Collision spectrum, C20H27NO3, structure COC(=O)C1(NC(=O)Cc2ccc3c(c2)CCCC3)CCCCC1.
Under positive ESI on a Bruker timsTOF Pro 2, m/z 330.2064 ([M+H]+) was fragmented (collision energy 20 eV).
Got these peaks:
270.1854 100
158.1180 92
98.0968 71
145.1014 24
330.2067 23
298.1797 18
141.0912 5
